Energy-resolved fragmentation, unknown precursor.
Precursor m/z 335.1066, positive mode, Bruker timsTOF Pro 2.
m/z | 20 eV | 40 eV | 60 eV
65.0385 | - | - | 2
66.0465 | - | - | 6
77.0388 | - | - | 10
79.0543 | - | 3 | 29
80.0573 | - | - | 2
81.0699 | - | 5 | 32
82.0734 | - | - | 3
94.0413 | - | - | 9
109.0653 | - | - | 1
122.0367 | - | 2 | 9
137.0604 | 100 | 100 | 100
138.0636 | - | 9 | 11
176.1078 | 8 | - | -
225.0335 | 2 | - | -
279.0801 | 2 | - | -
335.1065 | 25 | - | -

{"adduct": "[M+H]+", "fragments": "137.0604 C8H9O2+, 81.0699 C6H9+, 79.0543 C6H7+, 77.0388 C6H5+", "formula": "C16H18N2O4S", "name": "methyl 2-(N-cyclopropyl-5-ethyl-4-methylfuran-2-amido)-1,3-thiazole-5-carboxylate", "smiles": "CCc1oc(C(=O)N(c2ncc(C(=O)OC)s2)C2CC2)cc1C"}
